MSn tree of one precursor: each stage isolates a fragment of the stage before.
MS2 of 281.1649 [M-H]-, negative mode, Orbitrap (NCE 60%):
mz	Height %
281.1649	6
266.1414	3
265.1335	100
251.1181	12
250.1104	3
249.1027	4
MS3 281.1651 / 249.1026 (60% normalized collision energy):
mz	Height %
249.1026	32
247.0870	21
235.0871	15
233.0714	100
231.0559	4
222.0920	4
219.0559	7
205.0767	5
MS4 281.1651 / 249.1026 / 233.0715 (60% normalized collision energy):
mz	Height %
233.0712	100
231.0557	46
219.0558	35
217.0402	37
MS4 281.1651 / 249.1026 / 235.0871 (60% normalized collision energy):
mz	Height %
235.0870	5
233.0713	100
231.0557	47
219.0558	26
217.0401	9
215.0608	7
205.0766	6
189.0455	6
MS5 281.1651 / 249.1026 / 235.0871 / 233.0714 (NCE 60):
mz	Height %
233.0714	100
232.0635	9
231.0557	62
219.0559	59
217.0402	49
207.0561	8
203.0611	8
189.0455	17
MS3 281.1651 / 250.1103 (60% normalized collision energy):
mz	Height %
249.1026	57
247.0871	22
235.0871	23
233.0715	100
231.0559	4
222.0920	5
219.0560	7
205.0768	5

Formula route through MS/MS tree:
C18H21N2O-, minus C2H8 gives C16H13N2O-, minus CH4 gives C15H9N2O-
C18H21N2O-, minus C2H8 gives C16H13N2O-, minus CH2 gives C15H11N2O-, minus H2 gives C15H9N2O-
C18H21N2O-, minus C2H7 gives C16H14N2O-
Best-fit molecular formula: C18H22N2O
What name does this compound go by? Malonoben
Translate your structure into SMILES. CC(C)(C)c1cc(C=C(C#N)C#N)cc(C(C)(C)C)c1O
